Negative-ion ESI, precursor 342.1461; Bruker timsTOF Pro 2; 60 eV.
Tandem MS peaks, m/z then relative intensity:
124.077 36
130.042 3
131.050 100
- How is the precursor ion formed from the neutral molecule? [M-H]-
- Anyone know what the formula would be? C18H21N3O4
- Peak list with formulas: 131.050 C9H7O-, 124.077 C7H10NO-
- Unsaturation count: 10
- Structure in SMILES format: Cc1cccc2cc(C(=O)NC3CCC(C(=O)NC(N)=O)CC3)oc12
